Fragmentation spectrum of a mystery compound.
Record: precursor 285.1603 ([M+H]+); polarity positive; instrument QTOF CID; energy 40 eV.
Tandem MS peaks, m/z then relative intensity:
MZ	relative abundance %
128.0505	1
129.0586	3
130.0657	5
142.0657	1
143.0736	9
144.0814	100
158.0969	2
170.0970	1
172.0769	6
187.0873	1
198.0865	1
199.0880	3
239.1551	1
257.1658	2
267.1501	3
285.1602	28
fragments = 172.0769 C11H10NO+; 144.0814 C10H10N+; 143.0736 C10H9N+; 130.0657 C9H8N+; 129.0586 C9H7N+
formula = C17H20N2O2
name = 4-methyl-1-(2-methylquinoline-4-carbonyl)piperidin-4-ol
smiles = Cc1cc(C(=O)N2CCC(C)(O)CC2)c2ccccc2n1
